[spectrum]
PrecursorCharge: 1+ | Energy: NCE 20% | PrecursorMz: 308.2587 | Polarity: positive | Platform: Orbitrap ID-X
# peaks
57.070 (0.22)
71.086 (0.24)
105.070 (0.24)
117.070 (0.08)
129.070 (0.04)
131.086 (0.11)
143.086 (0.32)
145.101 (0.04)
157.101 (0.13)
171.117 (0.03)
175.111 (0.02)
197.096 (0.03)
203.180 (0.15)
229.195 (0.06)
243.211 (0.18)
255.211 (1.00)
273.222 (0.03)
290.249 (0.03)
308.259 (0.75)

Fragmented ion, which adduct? [M+H]+. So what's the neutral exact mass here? 307.2511. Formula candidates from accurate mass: C19H33NO2 (+1.0 ppm), C12H33N7S (-1.3 ppm), C16H34FNO3 (-2.8 ppm), C14H34ClN5 (+3.7 ppm). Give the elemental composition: C19H33NO2. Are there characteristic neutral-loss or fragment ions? 57.070 = butyl cation. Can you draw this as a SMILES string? CCCCCCCCc1ccc(CCC(N)(CO)CO)cc1. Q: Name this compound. Fingolimod.
